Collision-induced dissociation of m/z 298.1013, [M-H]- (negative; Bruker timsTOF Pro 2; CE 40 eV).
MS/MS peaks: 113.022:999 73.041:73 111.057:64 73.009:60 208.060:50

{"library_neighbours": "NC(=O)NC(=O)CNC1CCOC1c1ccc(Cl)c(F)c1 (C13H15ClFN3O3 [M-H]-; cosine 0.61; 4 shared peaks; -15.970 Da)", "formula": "C13H15F2N3O3", "fragments": "113.022 C6H3F2-; 111.057 C5H7N2O-; 73.041 C2H5N2O-", "smiles": "NC(=O)NC(=O)CNC1CCOC1c1ccc(F)c(F)c1", "name": "rac-(2-{[(2R,3S)-2-(3,4-difluorophenyl)oxolan-3-yl]amino}acetyl)urea"}
